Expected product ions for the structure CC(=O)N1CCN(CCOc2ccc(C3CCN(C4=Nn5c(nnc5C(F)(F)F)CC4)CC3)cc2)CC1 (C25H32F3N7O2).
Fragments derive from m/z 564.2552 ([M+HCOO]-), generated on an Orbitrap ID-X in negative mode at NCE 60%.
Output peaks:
#mass/charge	Relative %
44.9978	100
149.0204	18
159.0173	12
160.0127	13
162.0281	6
187.0234	81
189.0392	21
